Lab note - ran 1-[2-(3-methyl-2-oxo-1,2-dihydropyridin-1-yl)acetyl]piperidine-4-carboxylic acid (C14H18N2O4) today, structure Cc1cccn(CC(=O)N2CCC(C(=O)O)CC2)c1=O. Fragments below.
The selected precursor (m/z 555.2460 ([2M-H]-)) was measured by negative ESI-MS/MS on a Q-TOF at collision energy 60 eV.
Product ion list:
[
277.1188 , 57
233.1288 , 19
128.0716 , 100
122.0612 , 26
108.0454 , 10
]
